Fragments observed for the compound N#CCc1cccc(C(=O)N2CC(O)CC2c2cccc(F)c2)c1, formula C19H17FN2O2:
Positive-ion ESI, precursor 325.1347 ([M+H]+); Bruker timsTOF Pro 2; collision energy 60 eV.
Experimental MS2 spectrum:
m=144.0566 i=5 "C10H8O+"
m=144.0448 i=19 "C9H6NO+"
m=116.0498 i=100 "C8H6N+"
m=114.0345 i=2
m=90.0331 i=3 "C6H4N+"
m=89.0386 i=28 "C7H5+"
